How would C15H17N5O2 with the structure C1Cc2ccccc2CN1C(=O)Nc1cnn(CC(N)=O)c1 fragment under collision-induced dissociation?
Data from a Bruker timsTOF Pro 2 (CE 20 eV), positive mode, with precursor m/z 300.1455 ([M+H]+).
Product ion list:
INTENSE (> 30 %): 134.097 [C9H12N+] / 167.057 [C6H7N4O2+] / 300.146 [C15H18N5O2+]
MODERATE (5–30 %): 122.036 [C5H4N3O+] / 160.076 [C10H10NO+] / 255.124 [C14H15N4O+]
FAINT (≤ 5 %): 105.070 [C8H9+] / 243.124 [C13H15N4O+]
Ion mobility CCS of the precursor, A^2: 178.8
